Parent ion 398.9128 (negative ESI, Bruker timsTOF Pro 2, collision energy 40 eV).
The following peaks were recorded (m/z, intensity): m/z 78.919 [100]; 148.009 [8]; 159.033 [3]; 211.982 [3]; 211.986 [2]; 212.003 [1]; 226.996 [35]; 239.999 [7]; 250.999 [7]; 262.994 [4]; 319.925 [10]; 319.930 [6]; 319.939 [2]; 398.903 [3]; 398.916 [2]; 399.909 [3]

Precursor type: [M-H]-
From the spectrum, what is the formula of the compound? C13H9BrN2O4S2
SMILES: CS(=O)(=O)c1ccc2nc(NC(=O)c3ccc(Br)o3)sc2c1
